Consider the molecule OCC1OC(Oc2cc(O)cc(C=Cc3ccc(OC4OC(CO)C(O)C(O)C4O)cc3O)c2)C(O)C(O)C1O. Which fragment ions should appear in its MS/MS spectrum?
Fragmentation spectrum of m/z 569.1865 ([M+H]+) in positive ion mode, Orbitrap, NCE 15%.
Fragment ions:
<Mz>85.0280 127.0386 145.0492 227.0704 245.0810 287.0921 407.1344</Mz>
<i>5 2 6 9 100 2 8</i>
